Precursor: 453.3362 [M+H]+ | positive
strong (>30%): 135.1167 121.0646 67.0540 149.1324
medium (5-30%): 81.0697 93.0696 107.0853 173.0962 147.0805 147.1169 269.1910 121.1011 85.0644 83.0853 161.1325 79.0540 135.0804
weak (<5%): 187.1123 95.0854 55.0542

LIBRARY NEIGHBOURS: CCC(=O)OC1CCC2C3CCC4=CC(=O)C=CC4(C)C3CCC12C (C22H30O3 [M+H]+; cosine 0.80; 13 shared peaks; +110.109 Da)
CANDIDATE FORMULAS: C30H44O3 (-0.3 ppm), C22H48N2O5S (+1.2 ppm), C23H44N6OS (-1.8 ppm); 20 CHNOPSFCl formulas within 5 ppm
FORMULA: C30H44O3
PRECURSOR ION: C30H45O3+
CLASS: Lipids and lipid-like molecules > Steroids and steroid derivatives > Steroid esters
SMILES: C=CCCCCCCCCC(=O)OC1CCC2C3CCC4=CC(=O)C=CC4(C)C3CCC12C
NAME: Boldenone undecylenate
INSTRUMENT: Orbitrap ID-X
COLLISION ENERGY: 30% (normalized)
